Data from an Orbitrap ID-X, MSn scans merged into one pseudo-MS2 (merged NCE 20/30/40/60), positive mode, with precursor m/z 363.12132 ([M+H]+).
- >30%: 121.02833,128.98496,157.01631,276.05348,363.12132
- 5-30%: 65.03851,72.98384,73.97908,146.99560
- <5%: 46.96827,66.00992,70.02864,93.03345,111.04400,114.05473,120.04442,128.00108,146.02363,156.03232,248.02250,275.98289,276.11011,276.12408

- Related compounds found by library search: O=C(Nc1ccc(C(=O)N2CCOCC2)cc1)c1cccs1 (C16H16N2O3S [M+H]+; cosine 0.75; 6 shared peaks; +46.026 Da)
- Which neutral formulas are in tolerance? C13H24ClFO8 (-0.9 ppm), C11H20ClN8O2P (+1.4 ppm), C17H19ClN4O3 (-1.4 ppm), C15H23FN2O3S2 (+1.7 ppm), C16H11FN10 (-3.2 ppm); 58 CHNOPSFCl formulas within 5 ppm
- Neutral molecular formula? C17H19ClN4O3
- Which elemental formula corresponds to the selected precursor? C17H20ClN4O3+
- Degrees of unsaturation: 10
- Putative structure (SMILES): CCn1ncc(Cl)c1C(=O)Nc1ccc(C(=O)N2CCOCC2)cc1
